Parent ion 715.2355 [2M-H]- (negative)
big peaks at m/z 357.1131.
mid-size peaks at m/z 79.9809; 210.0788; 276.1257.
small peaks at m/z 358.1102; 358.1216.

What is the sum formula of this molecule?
C16H18N6O2S
Fragment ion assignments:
276.1257 C16H14N5-, 210.0788 C11H8N5-, 79.9809 H2NO2S-
Propose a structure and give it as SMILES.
O=S(N)(=O)C1CCN(c2cc(-c3ccccc3)nc3ncnn23)CC1
Instrument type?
Bruker timsTOF Pro 2
Collision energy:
20/40/60 eV combined
CCS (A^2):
248.3
